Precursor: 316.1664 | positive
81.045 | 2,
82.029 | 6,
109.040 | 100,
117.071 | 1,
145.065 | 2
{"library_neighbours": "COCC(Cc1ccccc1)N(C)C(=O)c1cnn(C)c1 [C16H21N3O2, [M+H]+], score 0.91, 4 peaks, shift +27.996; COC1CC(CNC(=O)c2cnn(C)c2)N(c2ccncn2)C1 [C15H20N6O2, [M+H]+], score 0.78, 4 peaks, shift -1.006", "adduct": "[M+H]+", "neutral_mass": "315.1583", "formula": "C17H21N3O3", "smiles": "COc1cc2c(cc1OC)CCN(C(=O)c1cnn(C)c1)CC2", "instrument": "Bruker timsTOF Pro 2", "collision_energy": "60 eV", "ccs": "173.4"}
